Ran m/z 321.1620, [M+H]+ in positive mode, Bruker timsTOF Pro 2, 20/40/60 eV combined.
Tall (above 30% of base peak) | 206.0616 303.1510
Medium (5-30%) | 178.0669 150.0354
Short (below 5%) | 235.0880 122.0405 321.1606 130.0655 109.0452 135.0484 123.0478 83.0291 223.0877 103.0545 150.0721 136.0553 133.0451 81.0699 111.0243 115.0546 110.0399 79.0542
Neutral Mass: 320.1536
Precursor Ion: C17H22FN2O3+
Fragments: 303.1510 C17H20FN2O2+, 206.0616 C11H9FNO2+, 178.0669 C10H9FNO+
Neutral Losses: H2O (water) to 303.1510
Diagnostic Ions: 109.0452 = fluorobenzyl
Formula: C17H21FN2O3
Rdbe: 8
Groups: amide; lactam; alcohol; benzene ring; piperidine; aryl fluoride
Smiles: N1(c2ccc(F)c(C(=O)N3CCC(C)(O)CC3)c2)CCCC1=O
